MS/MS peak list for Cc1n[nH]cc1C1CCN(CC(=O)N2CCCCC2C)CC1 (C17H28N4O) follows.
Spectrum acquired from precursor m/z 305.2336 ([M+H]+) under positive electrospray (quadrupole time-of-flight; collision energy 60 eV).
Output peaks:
70.066 155 C4H8N+
80.050 221 C5H6N+
83.061 63 C4H7N2+
94.065 71 C6H8N+
95.061 153 C5H7N2+
107.061 999 C6H7N2+
135.092 402 C8H11N2+
Collision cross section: 183.8
